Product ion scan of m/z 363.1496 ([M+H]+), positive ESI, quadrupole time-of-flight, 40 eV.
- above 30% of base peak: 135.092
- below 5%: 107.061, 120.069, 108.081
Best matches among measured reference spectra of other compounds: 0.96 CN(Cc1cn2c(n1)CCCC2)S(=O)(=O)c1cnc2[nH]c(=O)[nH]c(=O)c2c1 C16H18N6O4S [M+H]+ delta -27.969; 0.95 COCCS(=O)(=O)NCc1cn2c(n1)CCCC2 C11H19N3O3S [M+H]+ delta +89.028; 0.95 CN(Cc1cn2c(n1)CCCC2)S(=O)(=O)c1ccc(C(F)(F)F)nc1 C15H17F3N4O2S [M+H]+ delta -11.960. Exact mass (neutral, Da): 362.1413. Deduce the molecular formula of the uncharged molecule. C17H22N4O3S. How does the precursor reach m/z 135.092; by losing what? C9H12N2O3S. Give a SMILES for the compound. c1(CN(C)S(=O)(=O)c2ccc(C(=O)NC)cc2)cn2c(n1)CCCC2. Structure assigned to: 4-[({5H,6H,7H,8H-imidazo[1,2-a]pyridin-2-yl}methyl)(methyl)sulfamoyl]-N-methylbenzamide.
